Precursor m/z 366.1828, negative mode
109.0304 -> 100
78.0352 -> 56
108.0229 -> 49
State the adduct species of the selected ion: [M-H]-. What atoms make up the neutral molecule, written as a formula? C21H25N3O3. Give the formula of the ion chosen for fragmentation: C21H24N3O3-. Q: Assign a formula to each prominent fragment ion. 109.0304 C6H5O2-; 78.0352 C5H4N-. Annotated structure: O=C(NCC1COc2ccccc2O1)N1CCCCCC1c1ccncc1. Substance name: N-[(2,3-dihydro-1,4-benzodioxin-2-yl)methyl]-2-(pyridin-4-yl)azepane-1-carboxamide. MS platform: Bruker timsTOF Pro 2. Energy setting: 60 eV. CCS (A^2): 194.9.
